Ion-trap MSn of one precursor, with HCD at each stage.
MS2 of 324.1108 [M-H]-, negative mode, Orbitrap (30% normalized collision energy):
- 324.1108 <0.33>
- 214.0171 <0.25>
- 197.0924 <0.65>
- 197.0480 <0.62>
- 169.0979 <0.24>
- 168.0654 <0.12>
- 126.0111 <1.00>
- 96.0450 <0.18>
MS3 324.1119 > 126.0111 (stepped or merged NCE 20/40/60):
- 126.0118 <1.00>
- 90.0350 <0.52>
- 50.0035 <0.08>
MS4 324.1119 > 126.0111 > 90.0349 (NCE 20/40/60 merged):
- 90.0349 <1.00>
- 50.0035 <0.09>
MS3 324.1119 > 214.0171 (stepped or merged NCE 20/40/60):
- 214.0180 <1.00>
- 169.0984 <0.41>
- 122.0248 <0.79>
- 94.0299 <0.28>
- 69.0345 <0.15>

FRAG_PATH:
C15H19ClN3O3- -(C9H14N2O3)-> C6H5ClN- -(ClH)-> C6H4N-
{"formula": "C15H20ClN3O3", "smiles": "CC(C(=O)Nc1ccccc1Cl)N1CCC(O)(C(N)=O)CC1"}
